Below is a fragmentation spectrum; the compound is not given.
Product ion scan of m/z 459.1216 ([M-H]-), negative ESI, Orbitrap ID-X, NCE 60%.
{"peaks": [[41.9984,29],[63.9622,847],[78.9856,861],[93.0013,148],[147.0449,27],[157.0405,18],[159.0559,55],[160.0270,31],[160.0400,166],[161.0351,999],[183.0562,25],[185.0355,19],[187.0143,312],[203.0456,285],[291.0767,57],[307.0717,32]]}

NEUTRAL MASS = 460.1304
PRECURSOR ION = C22H23N2O7S-
FRAGMENTS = 161.0351 C8H5N2O2-; 78.9856 CH3O2S-; 63.9622 O2S-
DIAGNOSTIC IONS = 41.9984 = cyanate
FORMULA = C22H24N2O7S
RDBE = 12
CLASS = Isoindolines
GROUPS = amide, imide, sulfone, methoxy, benzene ring
SMILES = CCOc1cc(C(CS(C)(=O)=O)N2C(=O)c3cccc(NC(C)=O)c3C2=O)ccc1OC
NAME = Apremilast
